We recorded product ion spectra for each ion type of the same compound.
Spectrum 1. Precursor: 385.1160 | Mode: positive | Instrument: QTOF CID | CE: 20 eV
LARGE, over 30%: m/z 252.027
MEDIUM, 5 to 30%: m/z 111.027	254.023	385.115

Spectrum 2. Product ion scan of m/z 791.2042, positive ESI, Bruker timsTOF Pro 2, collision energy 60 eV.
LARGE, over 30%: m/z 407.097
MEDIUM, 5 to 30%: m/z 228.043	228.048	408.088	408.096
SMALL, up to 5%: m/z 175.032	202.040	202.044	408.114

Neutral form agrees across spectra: 384.1087 from 385.1160 as [M+H]+; 384.1075 from 791.2042 as [2M+Na]+.
1. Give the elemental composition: C19H20N4OS2
2. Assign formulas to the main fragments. from the [M+H]+ precursor, 252.027 C10H10N3OS2+; 111.027 C6H7S+
3. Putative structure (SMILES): O=C(CSc1nncn1CCc1cccs1)N1CCc2ccccc2C1
